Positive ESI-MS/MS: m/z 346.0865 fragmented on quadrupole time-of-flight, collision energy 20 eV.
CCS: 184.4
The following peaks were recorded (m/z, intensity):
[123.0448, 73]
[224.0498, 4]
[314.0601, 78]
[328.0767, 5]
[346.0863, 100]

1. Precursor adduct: [M+H]+
2. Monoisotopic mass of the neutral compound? 345.0783
3. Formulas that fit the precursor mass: C24H11NO2 (+0.7 ppm), C16H15N3O4S (+2.6 ppm), C8H20ClN7O2S2 (-4.7 ppm), C18H16ClNO4 (+7.1 ppm), C8H14ClF2N7O4 (+8.2 ppm); 92 CHNOPSFCl formulas within 10 ppm
4. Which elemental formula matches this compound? C16H15N3O4S
5. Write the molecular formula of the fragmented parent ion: C16H16N3O4S+
6. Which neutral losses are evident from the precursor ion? H2O (water) to 328.0767, CH4O (methanol) to 314.0601
7. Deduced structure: CCc1occc1C(=O)Nc1nc(-c2c[nH]c(C(=O)OC)c2)cs1
